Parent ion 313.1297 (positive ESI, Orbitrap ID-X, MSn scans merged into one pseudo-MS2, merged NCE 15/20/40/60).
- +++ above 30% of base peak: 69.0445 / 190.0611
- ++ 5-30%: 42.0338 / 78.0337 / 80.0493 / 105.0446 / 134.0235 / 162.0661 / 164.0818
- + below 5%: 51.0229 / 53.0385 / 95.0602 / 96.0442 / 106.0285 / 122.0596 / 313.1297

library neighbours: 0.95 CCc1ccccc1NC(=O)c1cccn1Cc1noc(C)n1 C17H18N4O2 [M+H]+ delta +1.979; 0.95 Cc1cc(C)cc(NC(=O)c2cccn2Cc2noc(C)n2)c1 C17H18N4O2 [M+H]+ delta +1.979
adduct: [M+H]+
formula: C16H16N4O3
precursor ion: C16H17N4O3+
fragments: 190.0611 C9H8N3O2+; 162.0661 C8H8N3O+; 69.0445 C3H5N2+
smiles: n1(Cc2noc(C)n2)cccc1C(=O)Nc1ccc(OC)cc1
